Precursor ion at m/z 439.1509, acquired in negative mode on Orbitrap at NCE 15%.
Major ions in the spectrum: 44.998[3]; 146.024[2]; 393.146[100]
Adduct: [M+HCOO]-
Formula: C22H22N2O5
Smiles: COC(=O)c1ccc(NC(=O)CCCCCN2C(=O)c3ccccc3C2=O)cc1
